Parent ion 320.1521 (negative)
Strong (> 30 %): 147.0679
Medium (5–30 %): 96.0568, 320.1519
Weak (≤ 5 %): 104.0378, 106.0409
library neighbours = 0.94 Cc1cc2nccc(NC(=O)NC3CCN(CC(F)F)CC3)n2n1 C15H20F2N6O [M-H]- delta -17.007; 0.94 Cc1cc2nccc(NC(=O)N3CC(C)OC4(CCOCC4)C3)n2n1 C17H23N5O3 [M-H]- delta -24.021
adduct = [M-H]-
neutral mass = 321.1590
formula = C18H19N5O
rdbe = 12
smiles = Cc1cc2nccc(NC(=O)NCc3ccc4c(c3)CCC4)n2n1
instrument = Bruker timsTOF Pro 2
collision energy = stepped 20/40/60 eV
ccs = 186.9
